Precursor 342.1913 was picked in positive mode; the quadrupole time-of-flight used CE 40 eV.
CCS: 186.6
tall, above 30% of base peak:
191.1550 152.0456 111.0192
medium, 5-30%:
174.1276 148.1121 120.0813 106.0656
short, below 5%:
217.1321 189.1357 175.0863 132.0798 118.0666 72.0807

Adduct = [M+H]+
Formula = C18H23N5O2
Groups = methoxy, aniline nitrogen, urea, benzene ring, piperazine, pyrimidine
Smiles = CCC1CN(c2ccccc2)CCN1C(=O)Nc1cc(OC)ncn1
